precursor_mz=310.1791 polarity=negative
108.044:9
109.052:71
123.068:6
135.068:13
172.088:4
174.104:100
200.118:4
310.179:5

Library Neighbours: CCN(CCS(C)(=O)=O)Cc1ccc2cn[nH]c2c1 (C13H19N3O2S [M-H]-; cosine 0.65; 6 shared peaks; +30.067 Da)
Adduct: [M-H]-
Formula: C16H21N7
Fragments: 174.104 C10H12N3-; 135.068 C6H7N4-; 109.052 C4H5N4-
Groups: piperazine, pyrimidine
Smiles: c1(C2CC2)nc2c(c(N3CCN(c4nc[nH]n4)CC3)n1)CCC2
Instrument: Bruker timsTOF Pro 2
Collision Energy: 40 eV
Ccs: 187.0
